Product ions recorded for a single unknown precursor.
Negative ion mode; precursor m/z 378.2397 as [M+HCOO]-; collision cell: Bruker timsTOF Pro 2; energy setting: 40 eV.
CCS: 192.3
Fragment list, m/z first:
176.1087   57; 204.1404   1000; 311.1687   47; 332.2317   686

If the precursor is [M+HCOO]-, then M = 378.2397 - 44.9982 = 333.2415 Da.
The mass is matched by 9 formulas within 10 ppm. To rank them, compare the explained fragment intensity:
C19H31N3O2 -0.4 ppm, 97%
C17H30F3N3 +6.9 ppm, 97%
C15H27N9 +7.7 ppm, 97%
Equally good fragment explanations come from C19H31N3O2 and C15H27N9. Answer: C19H31N3O2, with -0.4 ppm error and RDBE 6.
So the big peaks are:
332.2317 C19H30N3O2-, loss of formic acid from the adduct (CH2O2)
204.1404 C13H18NO-, loss of C7H14N2O3
176.1087 C11H14NO-, loss of C9H18N2O3
Candidate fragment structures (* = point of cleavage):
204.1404 *C1(NC(=O)C2CC2C2CCC2)CCCC1
This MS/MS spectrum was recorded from C1CCC1C1CC1C(=O)NC1(C(=O)N2CCN(C)CC2)CCCC1, which has the formula C19H31N3O2.
